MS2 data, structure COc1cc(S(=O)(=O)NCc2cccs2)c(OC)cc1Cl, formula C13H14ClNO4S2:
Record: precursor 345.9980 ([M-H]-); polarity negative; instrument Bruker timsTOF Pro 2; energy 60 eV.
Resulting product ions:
>30%: m/z 82.996
5-30%: m/z 156.969; 141.983; 125.988; 121.030; 112.986
Collision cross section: 174.3
